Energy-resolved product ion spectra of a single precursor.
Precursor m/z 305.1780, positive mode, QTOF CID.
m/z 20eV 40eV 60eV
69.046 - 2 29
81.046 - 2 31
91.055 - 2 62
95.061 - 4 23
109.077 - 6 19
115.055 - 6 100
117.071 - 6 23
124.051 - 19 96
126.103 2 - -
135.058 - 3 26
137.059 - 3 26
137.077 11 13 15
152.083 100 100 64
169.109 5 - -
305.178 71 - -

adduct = [M+H]+
formula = C16H21FN4O
smiles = CCc1nn(C)cc1NC(=O)NC(C)c1ccc(C)c(F)c1
